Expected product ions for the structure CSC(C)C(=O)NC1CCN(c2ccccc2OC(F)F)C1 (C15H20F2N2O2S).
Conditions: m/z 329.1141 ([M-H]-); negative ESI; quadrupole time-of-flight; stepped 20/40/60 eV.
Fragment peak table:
329.1198	62
279.1177	999	C14H19N2O2S-
233.1308	374	C13H17N2O2-
207.0948	453
177.1055	153
177.1010	453
107.0385	77
107.0365	55
